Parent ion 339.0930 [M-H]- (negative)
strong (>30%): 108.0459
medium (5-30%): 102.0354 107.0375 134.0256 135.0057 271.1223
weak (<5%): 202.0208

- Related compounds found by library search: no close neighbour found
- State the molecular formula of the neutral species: C17H16N4O2S
- Exercise: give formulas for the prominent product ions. 202.0208 C10H6N2OS-; 134.0256 C7H4NO2-; 108.0459 C6H6NO-; 102.0354 C7H4N-
- Any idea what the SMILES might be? O=C(Nc1ccccc1O)C1CCCN1c1ncnc2sccc12
- Which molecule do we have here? N-(2-hydroxyphenyl)-1-{thieno[2,3-d]pyrimidin-4-yl}pyrrolidine-2-carboxamide
- Which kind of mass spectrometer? Bruker timsTOF Pro 2
- Energy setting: 40 eV
- Collision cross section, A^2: 185.5
